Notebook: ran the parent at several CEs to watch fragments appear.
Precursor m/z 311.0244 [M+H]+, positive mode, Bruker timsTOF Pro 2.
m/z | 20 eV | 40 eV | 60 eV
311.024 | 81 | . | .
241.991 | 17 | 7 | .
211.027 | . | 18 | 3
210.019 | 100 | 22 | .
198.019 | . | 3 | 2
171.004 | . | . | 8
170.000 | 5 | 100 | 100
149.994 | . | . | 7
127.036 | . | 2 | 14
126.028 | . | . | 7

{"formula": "C12H8F2N4S2", "smiles": "Fc1cccc(F)c1-c1csc(CSc2nnc[nH]2)n1"}
